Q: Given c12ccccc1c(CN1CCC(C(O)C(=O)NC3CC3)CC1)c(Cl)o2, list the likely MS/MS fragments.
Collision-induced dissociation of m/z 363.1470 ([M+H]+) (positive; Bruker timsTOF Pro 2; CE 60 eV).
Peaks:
165.0105	100
137.0156	76
102.0467	42
101.0390	34
75.0234	6
129.0450	4
158.0608	4
131.0494	2
Collision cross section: 181.1
